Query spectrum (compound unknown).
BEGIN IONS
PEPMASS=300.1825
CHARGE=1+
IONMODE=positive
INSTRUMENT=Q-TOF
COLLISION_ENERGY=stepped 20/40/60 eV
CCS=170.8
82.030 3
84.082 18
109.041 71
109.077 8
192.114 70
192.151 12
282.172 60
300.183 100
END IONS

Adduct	[M+H]+
Neutral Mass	299.1746
Precursor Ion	C16H22N5O+
Fragments	282.172 C16H20N5+; 192.114 C10H14N3O+; 109.041 C5H5N2O+
Neutral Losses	H2O (water) to 282.172
Formula	C16H21N5O
Rdbe	9
Groups	amide, aniline nitrogen, pyridine, pyrrolidine, pyrazole
Smiles	Cc1cccc(NCC2CCCN2C(=O)c2cn[nH]c2C)n1
Name	6-methyl-N-{[1-(5-methyl-1H-pyrazole-4-carbonyl)pyrrolidin-2-yl]methyl}pyridin-2-amine
